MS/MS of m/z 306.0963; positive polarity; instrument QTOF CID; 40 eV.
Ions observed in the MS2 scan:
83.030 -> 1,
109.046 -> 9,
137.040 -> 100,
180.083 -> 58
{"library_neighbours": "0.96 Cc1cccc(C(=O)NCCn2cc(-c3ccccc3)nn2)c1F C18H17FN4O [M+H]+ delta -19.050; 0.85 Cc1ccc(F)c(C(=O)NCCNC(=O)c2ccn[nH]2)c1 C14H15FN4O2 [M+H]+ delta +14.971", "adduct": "[M+H]+", "formula": "C16H16FNO2S", "precursor_ion": "C16H17FNO2S+", "fragments": "180.083 C10H11FNO+; 137.040 C8H6FO+; 109.046 C7H6F+", "smiles": "Cc1ccc(F)c(C(=O)NCCS(=O)c2ccccc2)c1"}
